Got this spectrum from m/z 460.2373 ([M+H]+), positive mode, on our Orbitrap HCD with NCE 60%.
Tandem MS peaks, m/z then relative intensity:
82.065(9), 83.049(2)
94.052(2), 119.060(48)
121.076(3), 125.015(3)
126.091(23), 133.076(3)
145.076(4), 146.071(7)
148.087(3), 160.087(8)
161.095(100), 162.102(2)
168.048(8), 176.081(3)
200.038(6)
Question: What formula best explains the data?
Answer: C23H33N5O3S
Question: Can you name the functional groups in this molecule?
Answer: amide, aniline nitrogen, sulfonamide, pyridine, piperidine, piperazine
Question: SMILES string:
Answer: Cc1c(C(=O)N2CCC(C)CC2)c(S(=O)(=O)N2CCN(c3ccccn3)CC2)c(C)n1C
Question: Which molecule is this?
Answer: 1-(PYRIDIN-2-YL)-4-{[1,2,5-TRIMETHYL-4-(4-METHYLPIPERIDINE-1-CARBONYL)-1H-PYRROL-3-YL]SULFONYL}PIPERAZINE
